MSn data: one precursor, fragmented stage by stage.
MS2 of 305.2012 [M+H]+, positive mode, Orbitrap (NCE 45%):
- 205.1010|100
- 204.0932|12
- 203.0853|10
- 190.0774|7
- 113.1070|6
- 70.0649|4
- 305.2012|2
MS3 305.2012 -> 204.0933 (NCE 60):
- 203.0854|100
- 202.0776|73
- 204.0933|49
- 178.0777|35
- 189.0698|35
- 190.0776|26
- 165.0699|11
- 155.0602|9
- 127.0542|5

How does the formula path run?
C21H25N2+ -(C5H13N2)-> C16H12+
Q: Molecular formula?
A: C21H24N2
Q: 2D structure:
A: CN1CCN(CC2c3ccccc3C=Cc3ccccc32)CC1
